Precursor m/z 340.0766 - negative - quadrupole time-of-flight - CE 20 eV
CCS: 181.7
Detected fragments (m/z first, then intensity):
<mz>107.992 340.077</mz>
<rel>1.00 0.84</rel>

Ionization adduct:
[M-H]-
Candidate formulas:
C17H15N3O3S (+1.4 ppm), C15H17F2N3S2 (+2.0 ppm), C14H22ClF2NS2 (-3.4 ppm), C11H20ClN3O5S (+7.8 ppm); 85 CHNOPSFCl formulas within 10 ppm
Deduce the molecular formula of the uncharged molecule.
C17H15N3O3S
Formula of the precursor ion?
C17H14N3O3S-
Can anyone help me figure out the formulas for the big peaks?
107.992 C5H2NS-
SMILES:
N#Cc1ccc(C(=O)Nc2cccc(C(=O)N3CCOCC3)c2)s1
